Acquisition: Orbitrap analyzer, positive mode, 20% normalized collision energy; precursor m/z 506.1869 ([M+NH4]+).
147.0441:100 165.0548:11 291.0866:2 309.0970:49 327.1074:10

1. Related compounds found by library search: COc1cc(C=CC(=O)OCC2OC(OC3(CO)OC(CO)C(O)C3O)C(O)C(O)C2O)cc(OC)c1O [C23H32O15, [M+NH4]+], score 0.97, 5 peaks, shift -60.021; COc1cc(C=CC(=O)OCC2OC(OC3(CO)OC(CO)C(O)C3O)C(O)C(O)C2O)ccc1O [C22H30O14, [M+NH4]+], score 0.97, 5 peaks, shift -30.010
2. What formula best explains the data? C21H28O13
3. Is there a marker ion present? 147.0441 = coumaroyl acylium
4. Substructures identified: ester, phenol, alcohol, glycoside, benzene ring
5. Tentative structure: O=C(C=Cc1ccc(O)cc1)OCC1OC(OC2(CO)OC(CO)C(O)C2O)C(O)C(O)C1O
6. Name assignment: alpha-D-Glucopyranoside, beta-L-fructofuranosyl 6-O-[(2E)-3-(4-hydroxyphenyl)-1-oxo-2-propen-1-yl]-
